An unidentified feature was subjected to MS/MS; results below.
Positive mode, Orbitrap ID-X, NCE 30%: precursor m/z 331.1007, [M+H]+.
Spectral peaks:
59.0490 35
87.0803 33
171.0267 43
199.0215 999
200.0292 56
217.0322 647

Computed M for [M+H]+: 331.1007 - 1.0073 = 330.0934
Against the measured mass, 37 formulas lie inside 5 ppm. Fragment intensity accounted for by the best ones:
C12H17F3O7 +2.4 ppm, 100%
C18H18O4S +2.6 ppm, 100%
C10H14N6O7 +3.1 ppm, 100%
C9H23N4O3PS2 -4.5 ppm, 97%
Fragment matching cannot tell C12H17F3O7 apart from C18H18O4S; the correct formula is C18H18O4S (+2.6 ppm, RDBE 10).
Given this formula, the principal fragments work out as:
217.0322 C12H9O2S+, loss of C6H10O2
200.0292 C12H8OS+, loss of C6H11O3
199.0215 C12H7OS+, loss of C6H12O3
171.0267 C11H7S+, loss of C7H12O4
87.0803 C5H11O+, loss of C13H8O3S
59.0490 C3H7O+, loss of C15H12O3S
Here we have ethyl 2-methyl-2-[(5-oxidodibenzo[b,d]thien-4-yl)oxy]propanoate, C18H18O4S, whose SMILES is CC(C)(Oc1cccc2c3ccccc3[s+]([O-])c12)C(=O)OCC.
